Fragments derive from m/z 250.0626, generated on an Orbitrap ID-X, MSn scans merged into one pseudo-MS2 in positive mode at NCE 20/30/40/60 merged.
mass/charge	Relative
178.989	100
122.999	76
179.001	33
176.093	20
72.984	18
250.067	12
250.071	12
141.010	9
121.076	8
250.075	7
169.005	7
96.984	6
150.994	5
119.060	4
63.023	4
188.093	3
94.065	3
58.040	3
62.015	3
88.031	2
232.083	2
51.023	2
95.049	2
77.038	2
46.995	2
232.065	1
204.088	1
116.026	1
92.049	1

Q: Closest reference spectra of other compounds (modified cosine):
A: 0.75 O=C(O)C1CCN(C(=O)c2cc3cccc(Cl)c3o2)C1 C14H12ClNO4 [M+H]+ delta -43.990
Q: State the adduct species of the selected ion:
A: [M+H-H2O]+
Q: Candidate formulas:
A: C13H14ClNO3 (-1.2 ppm), C6H13F4N3O2S (-2.1 ppm), C8H11F2N3O5 (-3.0 ppm), C7H14F4NO3P (+4.3 ppm), C9H15FNO5P (-4.9 ppm); 16 CHNOPSFCl formulas within 5 ppm
Q: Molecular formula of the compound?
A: C13H14ClNO3
Q: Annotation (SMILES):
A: CC(C)(O)CNC(=O)c1ccc(Cl)c2occc12
